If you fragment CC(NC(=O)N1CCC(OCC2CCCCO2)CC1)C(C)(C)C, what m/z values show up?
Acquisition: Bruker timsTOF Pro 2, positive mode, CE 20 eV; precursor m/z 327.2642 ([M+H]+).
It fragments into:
327.2648 | 1000 C18H35N2O3+; 84.0808 | 551 C5H10N+; 200.1650 | 474 C11H22NO2+; 211.1809 | 223 C12H23N2O+; 226.1442 | 218 C12H20NO3+; 99.0809 | 56 C6H11O+; 110.0605 | 35 C6H8NO+; 243.1701 | 21 C12H23N2O3+
CCS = 179.0
